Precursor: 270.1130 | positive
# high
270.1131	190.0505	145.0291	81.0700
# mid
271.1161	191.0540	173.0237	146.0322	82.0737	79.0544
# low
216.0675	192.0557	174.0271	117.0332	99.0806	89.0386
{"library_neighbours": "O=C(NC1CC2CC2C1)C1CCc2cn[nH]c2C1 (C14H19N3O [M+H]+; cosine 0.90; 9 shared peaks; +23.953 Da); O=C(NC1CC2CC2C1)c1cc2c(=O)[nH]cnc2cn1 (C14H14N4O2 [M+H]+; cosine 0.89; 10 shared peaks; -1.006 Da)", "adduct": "[M+H-CH3OH]+", "formula": "C17H19NO4", "smiles": "COC1(C(C)NC(=O)c2cc3ccccc3c(=O)o2)CCC1", "name": "N-[1-(1-methoxycyclobutyl)ethyl]-1-oxo-1H-isochromene-3-carboxamide", "instrument": "Bruker timsTOF Pro 2", "collision_energy": "20 eV", "ccs": "163.8"}
